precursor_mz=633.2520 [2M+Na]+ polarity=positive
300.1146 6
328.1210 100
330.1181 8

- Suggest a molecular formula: C14H19N5OS
- Annotate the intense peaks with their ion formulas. 328.1210 C14H19N5NaOS+
- Structure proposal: Cc1ccc(-n2nnnc2SC(C)C(=O)N(C)C)c(C)c1
- Instrument: Bruker timsTOF Pro 2
- Which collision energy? 20 eV
- Collision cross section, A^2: 251.6
